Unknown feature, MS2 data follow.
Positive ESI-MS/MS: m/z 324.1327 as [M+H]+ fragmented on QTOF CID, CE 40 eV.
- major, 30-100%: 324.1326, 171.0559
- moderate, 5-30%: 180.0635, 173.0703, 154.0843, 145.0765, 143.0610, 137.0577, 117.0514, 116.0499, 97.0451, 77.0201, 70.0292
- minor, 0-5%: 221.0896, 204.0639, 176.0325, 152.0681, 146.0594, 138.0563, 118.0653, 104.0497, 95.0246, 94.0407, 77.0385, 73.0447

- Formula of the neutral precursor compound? C16H16F3N3O
- Please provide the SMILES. O=C(c1cncn1-c1ccccc1)N1CCCC(C(F)(F)F)C1
